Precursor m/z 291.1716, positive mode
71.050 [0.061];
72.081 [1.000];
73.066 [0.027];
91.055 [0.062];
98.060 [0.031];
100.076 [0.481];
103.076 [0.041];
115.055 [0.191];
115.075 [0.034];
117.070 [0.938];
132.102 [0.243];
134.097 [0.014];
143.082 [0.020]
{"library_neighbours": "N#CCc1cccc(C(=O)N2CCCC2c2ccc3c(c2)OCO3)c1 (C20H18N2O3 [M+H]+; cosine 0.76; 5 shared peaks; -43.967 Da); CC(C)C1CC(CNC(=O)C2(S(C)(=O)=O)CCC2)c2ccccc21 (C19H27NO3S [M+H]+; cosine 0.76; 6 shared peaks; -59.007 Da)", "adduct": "[M+H]+", "candidate_formulas": "C14H19FN6 (-4.1 ppm), C16H22N2O3 (+4.4 ppm), C9H19FN8O2 (+9.7 ppm); 16 CHNOPSFCl formulas within 10 ppm", "formula": "C16H22N2O3", "precursor_ion": "C16H23N2O3+", "fragments": "132.102 C6H14NO2+, 117.070 C9H9+, 115.055 C9H7+, 103.076 C5H11O2+, 100.076 C5H10NO+, 91.055 C7H7+, 72.081 C4H10N+, 71.050 C4H7O+", "smiles": "COC(=O)C(C)(C)CNC(=O)NC1Cc2ccccc2C1", "instrument": "Bruker timsTOF Pro 2", "collision_energy": "40 eV"}
